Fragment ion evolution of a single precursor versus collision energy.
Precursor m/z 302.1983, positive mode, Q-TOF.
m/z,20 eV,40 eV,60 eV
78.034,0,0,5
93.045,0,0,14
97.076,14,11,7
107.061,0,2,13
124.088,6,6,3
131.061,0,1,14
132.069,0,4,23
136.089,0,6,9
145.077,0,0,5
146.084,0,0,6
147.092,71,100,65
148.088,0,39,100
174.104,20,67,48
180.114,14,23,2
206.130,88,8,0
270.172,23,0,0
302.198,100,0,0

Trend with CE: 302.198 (C16H24N5O+) dominant early, 148.088 (C8H10N3+) dominant late.
1. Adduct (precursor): [M+H]+
2. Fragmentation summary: 270.172 C15H20N5+, 206.130 C11H16N3O+, 180.114 C9H14N3O+, 174.104 C10H12N3+, 148.088 C8H10N3+, 147.092 C9H11N2+, 132.069 C8H8N2+, 131.061 C8H7N2+
3. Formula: C16H23N5O
4. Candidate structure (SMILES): COC1CC(c2nc(C)c(C)[nH]2)N(c2nc(C)cc(C)n2)C1
5. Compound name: 2-[(2S,4R)-2-(4,5-dimethyl-1H-imidazol-2-yl)-4-methoxypyrrolidin-1-yl]-4,6-dimethylpyrimidine
